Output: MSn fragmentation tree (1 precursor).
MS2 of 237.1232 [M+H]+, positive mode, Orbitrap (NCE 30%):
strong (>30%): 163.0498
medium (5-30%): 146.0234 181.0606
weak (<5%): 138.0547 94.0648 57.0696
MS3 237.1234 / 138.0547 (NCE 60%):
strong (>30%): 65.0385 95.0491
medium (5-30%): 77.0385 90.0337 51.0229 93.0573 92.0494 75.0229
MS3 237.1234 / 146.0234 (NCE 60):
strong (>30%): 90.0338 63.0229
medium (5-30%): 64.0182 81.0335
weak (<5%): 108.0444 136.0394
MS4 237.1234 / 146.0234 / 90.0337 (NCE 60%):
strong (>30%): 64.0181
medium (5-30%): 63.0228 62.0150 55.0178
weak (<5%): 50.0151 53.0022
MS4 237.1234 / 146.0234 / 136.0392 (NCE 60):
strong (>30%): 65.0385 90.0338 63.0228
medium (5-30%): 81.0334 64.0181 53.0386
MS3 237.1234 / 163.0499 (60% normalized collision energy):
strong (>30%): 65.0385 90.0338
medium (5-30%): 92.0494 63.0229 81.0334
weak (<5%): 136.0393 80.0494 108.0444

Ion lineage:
C12H17N2O3+, minus C5H9NO gives C7H8NO2+
C12H17N2O3+, minus C4H13NO gives C8H4NO2+, minus C2O2 gives C6H4N+
C12H17N2O3+, minus C4H10O gives C8H7N2O2+
Formula: C12H16N2O3
Smiles: CC(C)(C)NC(=O)Nc1cccc(C(=O)O)c1
